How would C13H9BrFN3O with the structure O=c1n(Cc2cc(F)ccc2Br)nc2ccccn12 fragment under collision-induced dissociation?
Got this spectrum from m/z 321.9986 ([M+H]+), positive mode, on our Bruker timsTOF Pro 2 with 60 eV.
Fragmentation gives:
+++ > 30 % | 107.0297; 108.0374; 186.9559
++ 5–30 % | 79.0426
+ ≤ 5 % | 78.0346
Ion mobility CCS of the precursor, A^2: 158.1
